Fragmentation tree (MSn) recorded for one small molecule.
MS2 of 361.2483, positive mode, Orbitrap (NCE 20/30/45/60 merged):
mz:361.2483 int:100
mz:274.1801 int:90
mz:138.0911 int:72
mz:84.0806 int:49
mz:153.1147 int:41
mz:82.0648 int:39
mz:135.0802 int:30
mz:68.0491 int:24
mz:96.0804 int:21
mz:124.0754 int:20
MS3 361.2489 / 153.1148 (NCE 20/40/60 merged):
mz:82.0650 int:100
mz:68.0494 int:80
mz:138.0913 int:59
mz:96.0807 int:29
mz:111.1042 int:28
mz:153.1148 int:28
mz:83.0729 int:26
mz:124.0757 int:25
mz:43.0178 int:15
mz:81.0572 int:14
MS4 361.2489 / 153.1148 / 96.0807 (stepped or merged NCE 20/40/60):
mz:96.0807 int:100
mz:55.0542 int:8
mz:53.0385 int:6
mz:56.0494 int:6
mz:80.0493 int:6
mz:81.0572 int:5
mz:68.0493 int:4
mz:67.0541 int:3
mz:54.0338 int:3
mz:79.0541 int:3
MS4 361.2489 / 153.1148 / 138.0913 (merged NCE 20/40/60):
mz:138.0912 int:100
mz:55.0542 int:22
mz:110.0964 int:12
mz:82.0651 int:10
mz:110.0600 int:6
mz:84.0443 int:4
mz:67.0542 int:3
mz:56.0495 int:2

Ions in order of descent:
C21H33N2O3+, minus C12H18NO2 gives C9H15NO+, minus C3H5O gives C6H10N+
C21H33N2O3+, minus C12H18NO2 gives C9H15NO+, minus CH3 gives C8H12NO+
{"adduct": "[M+H]+", "formula": "C21H32N2O3", "smiles": "Cc1cc(C)cc(OCC(=O)N2CCCCC2CCN2CCOCC2)c1"}
